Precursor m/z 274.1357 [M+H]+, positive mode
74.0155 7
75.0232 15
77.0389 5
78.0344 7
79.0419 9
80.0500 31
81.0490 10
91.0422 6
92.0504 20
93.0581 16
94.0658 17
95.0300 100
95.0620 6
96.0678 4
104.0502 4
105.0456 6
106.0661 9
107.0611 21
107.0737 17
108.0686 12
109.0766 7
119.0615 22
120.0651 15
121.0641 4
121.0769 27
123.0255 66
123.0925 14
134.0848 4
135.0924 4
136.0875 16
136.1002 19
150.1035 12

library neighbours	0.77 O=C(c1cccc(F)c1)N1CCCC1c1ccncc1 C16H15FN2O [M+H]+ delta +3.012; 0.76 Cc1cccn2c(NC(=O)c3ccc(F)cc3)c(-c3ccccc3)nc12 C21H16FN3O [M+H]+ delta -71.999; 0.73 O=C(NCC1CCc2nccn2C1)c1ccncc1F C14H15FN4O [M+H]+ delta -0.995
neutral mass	273.1277
candidate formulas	C15H16FN3O (+2.5 ppm), C15H19N3S (-5.7 ppm), C9H18F3N3O3 (-5.9 ppm), C18H15N3 (+6.7 ppm), C10H19N5O2S (+9.1 ppm); 16 CHNOPSFCl formulas within 10 ppm
formula	C15H16FN3O
fragments	123.0255 C7H4FO+; 108.0686 C6H8N2+; 95.0300 C6H4F+; 80.0500 C5H6N+; 75.0232 C6H3+
diagnostic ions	77.0389 = phenyl
smiles	CN(C)c1cc(CNC(=O)c2ccc(F)cc2)ccn1
instrument	Bruker timsTOF Pro 2
collision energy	60 eV
ccs	167.0
